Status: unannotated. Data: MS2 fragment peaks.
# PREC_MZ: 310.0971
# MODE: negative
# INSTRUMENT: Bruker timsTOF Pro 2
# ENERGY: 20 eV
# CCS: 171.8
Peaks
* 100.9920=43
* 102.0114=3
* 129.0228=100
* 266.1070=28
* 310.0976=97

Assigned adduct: [M-H]-. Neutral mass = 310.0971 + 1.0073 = 311.1044 Da.
Q: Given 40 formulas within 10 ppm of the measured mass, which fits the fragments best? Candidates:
C9H15F2N5O5 +0.8 ppm, 100%
C14H18ClN3O3 +2.3 ppm, 100%
C12H17N5O3S -2.7 ppm, 100%
C13H18N3O4P +2.8 ppm, 100%
C12H14FN5O4 +4.5 ppm, 100%
Equal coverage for C14H18ClN3O3 and C9H15F2N5O5 in the MS/MS; the formula we report is C14H18ClN3O3 (+2.3 ppm, RDBE 7).
Which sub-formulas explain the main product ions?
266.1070 C13H17ClN3O-, loss of carbon dioxide (CO2)
129.0228 C5H6ClN2-, loss of C9H11NO3
100.9920 C3H2ClN2-, loss of C11H15NO3
Proposed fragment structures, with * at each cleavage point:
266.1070 *C1CN(C(=O)c2c(Cl)cnn2CC)CC1C1CC1
129.0228 *c1c(Cl)cnn1CC
100.9920 *c1c(Cl)cnn1*
Assigned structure C1(C2CC2)CN(C(=O)c2c(Cl)cnn2CC)CC1C(=O)O; molecular formula C14H18ClN3O3.
Any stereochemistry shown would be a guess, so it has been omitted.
